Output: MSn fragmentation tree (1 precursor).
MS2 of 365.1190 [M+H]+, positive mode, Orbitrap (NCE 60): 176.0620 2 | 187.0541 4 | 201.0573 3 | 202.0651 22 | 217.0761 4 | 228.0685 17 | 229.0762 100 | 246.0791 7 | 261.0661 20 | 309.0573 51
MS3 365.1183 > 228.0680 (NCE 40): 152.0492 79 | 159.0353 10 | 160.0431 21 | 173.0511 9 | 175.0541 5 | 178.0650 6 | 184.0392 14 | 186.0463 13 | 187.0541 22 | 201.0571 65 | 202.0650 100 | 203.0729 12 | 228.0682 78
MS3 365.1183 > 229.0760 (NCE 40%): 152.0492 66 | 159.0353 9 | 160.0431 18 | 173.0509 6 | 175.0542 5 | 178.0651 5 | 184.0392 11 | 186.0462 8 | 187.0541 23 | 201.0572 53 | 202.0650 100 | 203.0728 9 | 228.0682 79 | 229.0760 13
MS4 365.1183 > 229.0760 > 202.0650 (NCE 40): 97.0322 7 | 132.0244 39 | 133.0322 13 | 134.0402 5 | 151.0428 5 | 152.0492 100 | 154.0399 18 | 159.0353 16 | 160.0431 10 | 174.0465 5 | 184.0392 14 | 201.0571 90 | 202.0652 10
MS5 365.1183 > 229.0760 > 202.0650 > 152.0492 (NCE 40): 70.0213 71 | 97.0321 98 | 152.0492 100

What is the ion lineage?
C15H18FN6O2S+ -(C4H11NO2S)-> C11H7FN5+
Question: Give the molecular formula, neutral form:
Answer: C15H17FN6O2S
Question: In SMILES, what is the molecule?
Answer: CC(C)(C)NS(=O)(=O)c1cncc(-c2cc(F)c3nc(N)nn3c2)c1
